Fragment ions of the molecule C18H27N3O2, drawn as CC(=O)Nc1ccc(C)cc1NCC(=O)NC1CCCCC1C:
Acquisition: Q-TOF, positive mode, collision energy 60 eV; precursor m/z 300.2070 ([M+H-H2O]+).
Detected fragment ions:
{"ms2": [[118.0664,1.00],[91.0555,0.26],[95.0870,0.12],[80.0643,0.12],[79.0546,0.12],[121.1012,0.10],[93.0712,0.06],[77.0392,0.04]]}
CCS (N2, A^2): 185.0
